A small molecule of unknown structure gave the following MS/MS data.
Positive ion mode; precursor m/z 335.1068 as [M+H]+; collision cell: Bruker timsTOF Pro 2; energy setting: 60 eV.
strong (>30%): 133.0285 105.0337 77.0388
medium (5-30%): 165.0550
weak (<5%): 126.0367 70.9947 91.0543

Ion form [M+H]+; neutral M computed as 335.1068 - 1.0073 = 334.0995.
Elemental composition C16H18N2O4S (+2.4 ppm, RDBE 9), picked from 89 formulas within 10 ppm.
Proposed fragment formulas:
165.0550 C9H9O3+, loss of C7H10N2OS
133.0285 C8H5O2+, loss of C8H14N2O2S
126.0367 C6H8NS+, loss of C10H11NO4
105.0337 C7H5O+, loss of C9H14N2O3S; benzoyl
77.0388 C6H5+, loss of C10H14N2O4S; phenyl
Fragment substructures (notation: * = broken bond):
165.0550 *Cc1ccc(OC)c(C(=O)O)c1
126.0367 *Cc1csc(CC)n1
105.0337 *c1ccc(OC)c(*)c1
Taken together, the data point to CCc1nc(CC(=O)NCc2ccc(OC)c(C(=O)O)c2)cs1 (C16H18N2O4S).
